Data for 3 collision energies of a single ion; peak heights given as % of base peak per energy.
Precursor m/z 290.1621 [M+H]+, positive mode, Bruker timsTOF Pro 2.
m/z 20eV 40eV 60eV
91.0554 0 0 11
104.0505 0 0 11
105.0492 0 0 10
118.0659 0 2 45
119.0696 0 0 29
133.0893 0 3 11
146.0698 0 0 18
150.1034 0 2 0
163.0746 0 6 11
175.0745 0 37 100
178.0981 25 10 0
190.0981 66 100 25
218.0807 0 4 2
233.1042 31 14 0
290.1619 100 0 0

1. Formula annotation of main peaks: 233.1042 C11H13N4O2+, 190.0981 C10H12N3O+, 178.0981 C9H12N3O+
2. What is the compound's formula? C14H19N5O2
3. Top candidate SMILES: c1(CNC(=O)NC2CC2)c(C)nc2c(c1C)c(=O)[nH]n2C
4. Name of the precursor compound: 3-cyclopropyl-1-({1,4,6-trimethyl-3-oxo-1H,2H,3H-pyrazolo[3,4-b]pyridin-5-yl}methyl)urea
